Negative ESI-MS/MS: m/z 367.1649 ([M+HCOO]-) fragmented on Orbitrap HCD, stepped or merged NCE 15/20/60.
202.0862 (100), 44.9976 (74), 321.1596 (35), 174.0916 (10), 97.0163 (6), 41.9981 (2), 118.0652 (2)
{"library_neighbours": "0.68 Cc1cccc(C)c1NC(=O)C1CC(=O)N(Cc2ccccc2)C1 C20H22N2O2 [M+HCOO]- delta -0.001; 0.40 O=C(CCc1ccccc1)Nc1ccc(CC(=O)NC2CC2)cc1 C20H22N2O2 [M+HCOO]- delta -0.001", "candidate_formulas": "C16H18N8 (+3.9 ppm), C8H19F5N8 (+4.4 ppm), C20H22N2O2 (-4.4 ppm); 16 CHNOPSFCl formulas within 5 ppm", "formula": "C20H22N2O2", "neutral_losses": "CH2O2 (formic acid from the adduct) to 321.1596", "smiles": "Cc1ccc(N2CC(C(=O)NC(C)c3ccccc3)CC2=O)cc1"}
